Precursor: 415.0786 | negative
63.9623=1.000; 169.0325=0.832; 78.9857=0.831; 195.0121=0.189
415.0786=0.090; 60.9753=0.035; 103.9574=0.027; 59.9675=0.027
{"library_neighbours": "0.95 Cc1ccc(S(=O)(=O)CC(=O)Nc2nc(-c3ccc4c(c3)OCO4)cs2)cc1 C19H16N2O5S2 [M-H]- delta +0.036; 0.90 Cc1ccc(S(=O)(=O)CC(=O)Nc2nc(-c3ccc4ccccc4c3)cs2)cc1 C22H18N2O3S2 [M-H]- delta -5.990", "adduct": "[M-H]-", "formula": "C20H20N2O4S2", "fragments": "195.0121 C9H7O3S-; 169.0325 C8H9O2S-; 78.9857 CH3O2S-; 63.9623 O2S-; 60.9753 CHOS-", "smiles": "c1cc(OC)ccc1-c1nc(NC(=O)CS(=O)(=O)c2ccc(C)cc2)sc1C", "instrument": "Orbitrap ID-X, MSn scans merged into one pseudo-MS2", "collision_energy": "stepped or merged NCE 20/30/40/60"}
